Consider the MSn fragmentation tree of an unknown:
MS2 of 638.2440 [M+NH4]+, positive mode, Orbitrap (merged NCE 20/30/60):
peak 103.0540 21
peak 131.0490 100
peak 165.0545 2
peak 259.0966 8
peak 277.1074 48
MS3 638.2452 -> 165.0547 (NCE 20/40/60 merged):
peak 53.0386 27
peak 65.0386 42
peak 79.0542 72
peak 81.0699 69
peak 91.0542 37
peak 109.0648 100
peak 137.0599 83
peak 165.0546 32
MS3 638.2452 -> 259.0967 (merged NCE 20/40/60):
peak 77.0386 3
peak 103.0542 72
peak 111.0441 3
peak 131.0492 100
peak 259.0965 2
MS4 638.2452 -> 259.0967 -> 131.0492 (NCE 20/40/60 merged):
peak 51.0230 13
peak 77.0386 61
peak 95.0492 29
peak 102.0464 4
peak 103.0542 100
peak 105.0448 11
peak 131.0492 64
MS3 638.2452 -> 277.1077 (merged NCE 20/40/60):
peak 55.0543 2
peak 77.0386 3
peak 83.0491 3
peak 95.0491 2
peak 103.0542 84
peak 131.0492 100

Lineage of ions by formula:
C30H40NO14+ -(C21H31NO11)-> C9H9O3+
C30H40NO14+ -(C15H25NO10)-> C15H15O4+ -(C6H8O3)-> C9H7O+
C30H40NO14+ -(C15H23NO9)-> C15H17O5+
{"formula": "C30H36O14", "class": "Terpene glycosides", "smiles": "CC1=CC(=O)C2(OC3OC(C)C(O)C(O)C3OC(=O)C=Cc3ccccc3)C=COC(OC3OC(CO)C(O)C(O)C3O)C12"}
